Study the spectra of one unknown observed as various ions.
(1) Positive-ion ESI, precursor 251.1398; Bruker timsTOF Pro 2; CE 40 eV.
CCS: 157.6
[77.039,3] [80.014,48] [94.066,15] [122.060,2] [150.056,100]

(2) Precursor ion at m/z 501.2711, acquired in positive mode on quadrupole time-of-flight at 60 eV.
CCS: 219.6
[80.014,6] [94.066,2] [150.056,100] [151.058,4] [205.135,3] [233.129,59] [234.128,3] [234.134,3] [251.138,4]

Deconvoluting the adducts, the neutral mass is 250.1325 from 251.1398 as [M+H]+, 250.1319 from 501.2711 as [2M+H]+.
Which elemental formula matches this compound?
C13H18N2O3
Major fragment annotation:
from the [2M+H]+ precursor, 251.138 C13H19N2O3+; 233.129 C13H17N2O2+; 150.056 C8H8NO2+; 80.014 C4H2NO+
Inferred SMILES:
CC1(O)CCN(C(=O)c2onc3c2CCCC3)C1
